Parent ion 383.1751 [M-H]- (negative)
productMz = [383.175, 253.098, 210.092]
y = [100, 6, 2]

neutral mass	384.1838
candidate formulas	C17H34ClO5P (-2.2 ppm), C25H24N2O2 (-3.6 ppm), C10H28N10O2S2 (-3.7 ppm), C14H30Cl2N6O2 (+4.3 ppm); 39 CHNOPSFCl formulas within 5 ppm
formula	C25H24N2O2
fragments	253.098 C15H13N2O2-
smiles	O=C(CNC(=O)c1ccc(-c2ccccc2)cc1)NC1CCCc2ccccc21
instrument	Orbitrap ID-X
collision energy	20% (normalized)
